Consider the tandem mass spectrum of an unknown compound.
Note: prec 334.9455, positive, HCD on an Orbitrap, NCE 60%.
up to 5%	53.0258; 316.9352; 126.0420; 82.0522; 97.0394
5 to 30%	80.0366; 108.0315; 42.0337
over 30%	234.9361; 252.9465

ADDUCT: [M+H]+
FORMULA: C8H7IN4OS
GROUPS: amide; pyrazole; thiazole
SMILES: Cn1cc(I)c(C(=O)Nc2nccs2)n1
